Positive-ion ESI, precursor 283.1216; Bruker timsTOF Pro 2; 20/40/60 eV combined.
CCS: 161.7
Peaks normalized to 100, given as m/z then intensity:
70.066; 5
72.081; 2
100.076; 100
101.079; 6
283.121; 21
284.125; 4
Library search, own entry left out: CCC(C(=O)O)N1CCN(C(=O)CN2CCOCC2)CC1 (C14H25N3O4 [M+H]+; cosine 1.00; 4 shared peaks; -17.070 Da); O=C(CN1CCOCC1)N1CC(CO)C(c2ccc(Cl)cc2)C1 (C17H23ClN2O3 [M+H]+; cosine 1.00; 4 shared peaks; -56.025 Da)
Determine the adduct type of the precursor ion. [M+H]+
Exact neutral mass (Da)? 282.1135
Formula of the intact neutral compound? C14H19ClN2O2
Product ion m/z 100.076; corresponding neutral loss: C9H10ClNO
Which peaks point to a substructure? 100.076 = methylene-morpholinium
Library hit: N-[2-(4-chlorophenyl)ethyl]-2-(morpholin-4-yl)acetamide
2D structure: O=C(CN1CCOCC1)NCCc1ccc(Cl)cc1
